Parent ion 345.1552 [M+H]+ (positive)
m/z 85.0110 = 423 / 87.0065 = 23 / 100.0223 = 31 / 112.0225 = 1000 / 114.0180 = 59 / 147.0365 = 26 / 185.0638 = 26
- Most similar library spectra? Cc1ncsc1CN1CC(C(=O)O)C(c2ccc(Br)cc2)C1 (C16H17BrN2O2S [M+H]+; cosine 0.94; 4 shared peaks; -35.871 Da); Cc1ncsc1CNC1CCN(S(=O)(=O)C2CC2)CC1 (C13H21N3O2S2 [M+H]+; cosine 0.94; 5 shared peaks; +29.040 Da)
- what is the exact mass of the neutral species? 344.1471
- Possible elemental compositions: C17H28O3S2 (-0.2 ppm), C18H21FN4S (+2.4 ppm), C15H25FN4S2 (-7.4 ppm), C16H31Cl2FS (-8.2 ppm), C20H24O3S (+9.6 ppm); 61 CHNOPSFCl formulas within 10 ppm
- Which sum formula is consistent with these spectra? C18H21FN4S
- Product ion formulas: 112.0225 C5H6NS+, 100.0223 C4H6NS+
- Name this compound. 2-fluoro-6-[3-({methyl[(4-methyl-1,3-thiazol-5-yl)methyl]amino}methyl)pyrrolidin-1-yl]benzonitrile
- SMILES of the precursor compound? Cc1ncsc1CN(C)CC1CCN(c2cccc(F)c2C#N)C1
- Which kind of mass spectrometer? Bruker timsTOF Pro 2
- Which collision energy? 60 eV
- Collision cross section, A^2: 176.2
